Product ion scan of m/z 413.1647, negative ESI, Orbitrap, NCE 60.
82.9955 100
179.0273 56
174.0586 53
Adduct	[M-H]-
Neutral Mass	414.1726
Formula	C21H26N4O3S
Smiles	O=C(CSc1nc(=O)n(Cc2ccncc2)c2c1CCCC2)NCC1CCCO1
